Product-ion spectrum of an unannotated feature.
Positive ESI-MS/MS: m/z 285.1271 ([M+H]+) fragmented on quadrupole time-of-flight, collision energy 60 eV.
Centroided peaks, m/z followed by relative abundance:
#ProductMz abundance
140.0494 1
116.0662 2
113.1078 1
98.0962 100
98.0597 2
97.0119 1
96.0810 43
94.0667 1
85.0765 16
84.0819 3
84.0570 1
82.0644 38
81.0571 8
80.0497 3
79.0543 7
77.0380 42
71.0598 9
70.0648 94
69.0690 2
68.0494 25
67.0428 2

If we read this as [M+H]+, the neutral should be 285.1271 - 1.0073 = 284.1198 Da.
Formula: C13H20N2O3S, +1.3 ppm, RDBE 5 (one of 31 candidates at 10 ppm).
Which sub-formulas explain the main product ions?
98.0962 C6H12N+, loss of C7H9NO3S
96.0810 C6H10N+, loss of C7H11NO3S
85.0765 C4H9N2+, loss of C9H12O3S
82.0644 C5H8N+, loss of C8H13NO3S
81.0571 C5H7N+, loss of C8H14NO3S
79.0543 C6H7+, loss of C7H14N2O3S
77.0380 C6H5+, loss of C7H16N2O3S; phenyl
70.0648 C4H8N+, loss of C9H13NO3S
68.0494 C4H6N+, loss of C9H15NO3S
Here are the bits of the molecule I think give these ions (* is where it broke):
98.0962 *C1CCN(C)CC1
96.0810 *C1CCN(C)CC1
82.0644 *C1CCN(*)CC1
81.0571 *C1CCN(*)CC1
Answer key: 2-methoxy-N-(1-methylpiperidin-4-yl)benzene-1-sulfonamide (C13H20N2O3S); SMILES COc1ccccc1S(=O)(=O)NC1CCN(C)CC1
